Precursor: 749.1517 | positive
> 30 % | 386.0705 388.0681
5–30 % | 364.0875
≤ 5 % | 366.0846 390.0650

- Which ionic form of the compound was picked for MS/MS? [2M+Na]+
- Based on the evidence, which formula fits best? C17H18ClN3O2S
- IHD? 10
- MS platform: Bruker timsTOF Pro 2
- Energy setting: 40 eV
- CCS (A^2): 257.3
